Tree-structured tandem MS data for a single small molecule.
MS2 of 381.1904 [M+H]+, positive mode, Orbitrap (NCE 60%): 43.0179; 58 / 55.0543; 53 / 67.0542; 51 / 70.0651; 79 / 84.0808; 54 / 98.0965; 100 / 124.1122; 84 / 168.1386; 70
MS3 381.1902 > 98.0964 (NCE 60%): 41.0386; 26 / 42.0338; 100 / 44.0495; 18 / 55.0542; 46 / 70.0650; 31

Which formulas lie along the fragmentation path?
C19H24F3N4O+ -(C13H12F3N3O)-> C6H12N+
- Give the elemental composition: C19H23F3N4O
- Tentative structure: FC(F)(F)c1nc(NC2CCN(CC3CCCO3)CC2)c2ccccc2n1
